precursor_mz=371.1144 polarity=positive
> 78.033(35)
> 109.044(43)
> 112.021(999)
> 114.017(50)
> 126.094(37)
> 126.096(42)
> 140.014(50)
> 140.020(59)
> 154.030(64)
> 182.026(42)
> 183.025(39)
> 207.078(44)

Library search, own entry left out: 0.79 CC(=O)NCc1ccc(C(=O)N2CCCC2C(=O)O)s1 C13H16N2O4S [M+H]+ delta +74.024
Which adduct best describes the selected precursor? [M+Na]+
Formula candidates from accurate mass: C16H20N4O3S (-1.2 ppm), C10H23Cl2FN6O2 (+2.4 ppm), C10H26Cl2N6OS (-4.0 ppm), C19H16N4O3 (+8.4 ppm), C9H20F3N6O3P (-10.0 ppm); 91 CHNOPSFCl formulas within 10 ppm
Which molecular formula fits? C16H20N4O3S
What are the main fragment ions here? 182.026 C8H8NO2S+; 112.021 C5H6NS+; 78.033 C5H4N+
Identify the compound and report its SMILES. CCc1nc(C2CCCN2C(=O)c2ccc(CNC(C)=O)s2)no1
MS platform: Bruker timsTOF Pro 2
Energy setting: 60 eV
CCS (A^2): 187.4
